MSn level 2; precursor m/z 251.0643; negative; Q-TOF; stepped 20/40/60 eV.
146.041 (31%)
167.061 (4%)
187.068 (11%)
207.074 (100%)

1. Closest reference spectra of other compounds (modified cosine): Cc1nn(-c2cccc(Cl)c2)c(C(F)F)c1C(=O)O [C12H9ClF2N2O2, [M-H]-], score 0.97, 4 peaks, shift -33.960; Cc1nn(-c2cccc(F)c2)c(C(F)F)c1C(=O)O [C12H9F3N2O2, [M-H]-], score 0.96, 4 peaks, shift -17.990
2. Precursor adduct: [M-H]-
3. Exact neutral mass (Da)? 252.0710
4. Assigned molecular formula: C12H10F2N2O2
5. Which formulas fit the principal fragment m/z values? 207.074 C11H9F2N2-, 187.068 C11H8FN2-, 167.061 C11H7N2-
6. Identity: 5-(difluoromethyl)-3-methyl-1-phenyl-1H-pyrazole-4-carboxylic acid
7. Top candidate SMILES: c1(C(=O)O)c(C)nn(-c2ccccc2)c1C(F)F
